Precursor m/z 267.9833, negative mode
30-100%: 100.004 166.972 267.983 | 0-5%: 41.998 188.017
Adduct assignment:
[M-H]-
Chemical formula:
C11H8ClNO3S
Write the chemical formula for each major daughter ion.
188.017 C10H6NOS-, 166.972 C8H4ClS-, 100.004 C3H2NO3-
What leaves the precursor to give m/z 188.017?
CHClO2
Which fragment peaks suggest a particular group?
41.998 = cyanate
Detected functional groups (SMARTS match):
carboxylic acid, amide, benzene ring, thiophene, aryl chloride
Putative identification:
[(3-Chloro-benzo[b]thiophene-2-carbonyl)-amino]-acetic acid
Please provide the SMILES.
O=C(O)CNC(=O)c1sc2ccccc2c1Cl
Instrument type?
Orbitrap ID-X
Collision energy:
NCE 15
